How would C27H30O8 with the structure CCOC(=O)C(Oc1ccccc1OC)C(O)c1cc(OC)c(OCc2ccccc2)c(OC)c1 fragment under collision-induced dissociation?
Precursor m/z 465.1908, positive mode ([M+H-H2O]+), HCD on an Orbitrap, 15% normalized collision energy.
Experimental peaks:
91.0541 84 C7H7+
149.0596 100 C9H9O2+
151.0390 4 C8H7O3+
161.0597 7 C10H9O2+
167.0704 8 C9H11O3+
177.0910 57 C11H13O2+
213.0912 6 C14H13O2+
221.0810 41 C12H13O4+
237.0910 6 C16H13O2+
245.1174 24 C15H17O3+
251.0913 6 C13H15O5+
255.1017 4 C16H15O3+
257.1174 11 C16H17O3+
265.0862 12 C17H13O3+
267.1016 8 C17H15O3+
295.0966 7 C18H15O4+
311.1280 6 C19H19O4+
341.1383 5 C20H21O5+
391.1541 12 C24H23O5+
419.1487 25 C25H23O6+
